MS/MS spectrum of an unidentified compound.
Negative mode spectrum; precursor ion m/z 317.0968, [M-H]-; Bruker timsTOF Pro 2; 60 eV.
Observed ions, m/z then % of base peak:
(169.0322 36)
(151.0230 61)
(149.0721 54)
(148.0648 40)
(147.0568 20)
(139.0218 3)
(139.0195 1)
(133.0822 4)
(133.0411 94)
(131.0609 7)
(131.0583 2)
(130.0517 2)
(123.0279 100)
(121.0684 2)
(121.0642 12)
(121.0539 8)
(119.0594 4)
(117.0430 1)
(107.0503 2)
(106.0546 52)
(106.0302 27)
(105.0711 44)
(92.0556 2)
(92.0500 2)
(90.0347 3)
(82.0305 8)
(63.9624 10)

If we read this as [M-H]-, the neutral should be 317.0968 + 1.0073 = 318.1041 Da.
65 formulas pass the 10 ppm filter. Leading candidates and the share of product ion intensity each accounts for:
C16H18N2O3S +0.8 ppm, 97%
C9H18N8OS2 -1.3 ppm, 96%
C13H19FN2O4S -2.8 ppm, 97%
C10H19N6O2PS +4.1 ppm, 98%
C9H15FN8O2S +5.7 ppm, 98%
No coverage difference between C16H18N2O3S and C10H19N6O2PS was observed; formula = C16H18N2O3S (+0.8 ppm, RDBE 9).
Going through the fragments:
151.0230 C8H7OS-, loss of C8H10N2O2
149.0721 C8H9N2O-, loss of C8H8O2S
133.0411 C7H5N2O-, loss of C9H12O2S
123.0279 C7H7S-, loss of C9H10N2O3
106.0546 C6H6N2-, loss of C10H11O3S
Explained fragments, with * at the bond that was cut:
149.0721 *Nc1ccc(NC(C)=O)cc1
133.0411 *Nc1ccc(NC(*)=O)cc1
106.0546 *Nc1ccc(N*)cc1
Answer: N-[4-(2,4-dimethylbenzenesulfonamido)phenyl]acetamide; C16H18N2O3S; CC(=O)Nc1ccc(NS(=O)(=O)c2ccc(C)cc2C)cc1
